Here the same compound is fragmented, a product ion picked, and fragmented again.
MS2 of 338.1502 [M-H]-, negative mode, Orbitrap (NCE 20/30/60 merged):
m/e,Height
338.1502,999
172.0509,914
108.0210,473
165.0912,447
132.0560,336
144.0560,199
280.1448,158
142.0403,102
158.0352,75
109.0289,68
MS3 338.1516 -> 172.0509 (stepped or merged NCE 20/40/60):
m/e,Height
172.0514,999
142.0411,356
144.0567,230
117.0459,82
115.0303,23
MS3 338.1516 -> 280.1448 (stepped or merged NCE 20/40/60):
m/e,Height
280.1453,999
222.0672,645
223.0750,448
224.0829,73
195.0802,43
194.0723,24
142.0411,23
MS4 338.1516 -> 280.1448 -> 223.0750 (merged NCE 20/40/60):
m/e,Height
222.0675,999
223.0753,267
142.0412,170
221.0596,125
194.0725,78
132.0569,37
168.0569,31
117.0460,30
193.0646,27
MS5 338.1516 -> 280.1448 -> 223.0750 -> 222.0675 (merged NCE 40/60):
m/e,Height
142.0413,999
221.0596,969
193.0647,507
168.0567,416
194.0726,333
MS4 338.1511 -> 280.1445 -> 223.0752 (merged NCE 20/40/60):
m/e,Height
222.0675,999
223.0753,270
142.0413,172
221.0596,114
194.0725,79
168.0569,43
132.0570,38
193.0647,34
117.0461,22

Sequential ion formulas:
C19H20N3O3- -(C10H14O2)-> C9H6N3O-
C19H20N3O3- -(C2H2O2)-> C17H18N3O-
formula: C19H21N3O3
smiles: CCCCOc1cccc(OCC(=O)Nc2nc3ccccc3[nH]2)c1
name: N-(1H-benzimidazol-2-yl)-2-(3-butoxyphenoxy)acetamide
